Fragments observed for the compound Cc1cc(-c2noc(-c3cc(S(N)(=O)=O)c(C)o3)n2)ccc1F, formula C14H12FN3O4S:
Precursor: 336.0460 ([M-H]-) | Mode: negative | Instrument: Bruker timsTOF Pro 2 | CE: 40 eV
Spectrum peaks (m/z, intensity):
{61.9697, 5} NOS-; {79.9805, 100} H2NO2S-; {94.0293, 6}; {149.0521, 4} C8H6FN2-; {214.0544, 5}
{229.0746, 5}; {255.0573, 5} C14H8FN2O2-; {257.0735, 4} C14H10FN2O2-
CCS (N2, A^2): 184.2
